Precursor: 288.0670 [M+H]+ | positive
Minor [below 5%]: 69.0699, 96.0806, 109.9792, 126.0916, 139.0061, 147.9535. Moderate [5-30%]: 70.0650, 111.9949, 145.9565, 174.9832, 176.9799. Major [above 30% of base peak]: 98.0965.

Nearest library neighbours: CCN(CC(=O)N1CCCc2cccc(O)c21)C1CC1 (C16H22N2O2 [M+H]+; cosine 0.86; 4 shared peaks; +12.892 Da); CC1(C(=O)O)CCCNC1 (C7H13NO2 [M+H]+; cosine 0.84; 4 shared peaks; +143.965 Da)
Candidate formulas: C12H15Cl2N3O (+1.8 ppm), C13H10ClN5O (+8.1 ppm), C8H15F2N3O2S2 (+8.2 ppm), C8H19ClN3O2PS (-9.4 ppm); 46 CHNOPSFCl formulas within 10 ppm
Write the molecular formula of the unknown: C12H15Cl2N3O
Annotated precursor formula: C12H16Cl2N3O+
Write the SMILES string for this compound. O=C(CN1CCCCC1)Nc1ncc(Cl)cc1Cl
Which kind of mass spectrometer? Bruker timsTOF Pro 2
CE: 60 eV
Collision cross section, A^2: 164.9
